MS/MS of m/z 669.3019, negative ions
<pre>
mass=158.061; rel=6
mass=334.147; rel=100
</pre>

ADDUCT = [2M-H]-
NEUTRAL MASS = 335.1533
FORMULA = C18H22FNO4
SMILES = c1cccc(F)c1C1(C(=O)NCC(C(=O)O)C2CCOCC2)CC1
NAME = 3-{[1-(2-fluorophenyl)cyclopropyl]formamido}-2-(oxan-4-yl)propanoic acid
INSTRUMENT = Bruker timsTOF Pro 2
COLLISION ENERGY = 40 eV
CCS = 245.8
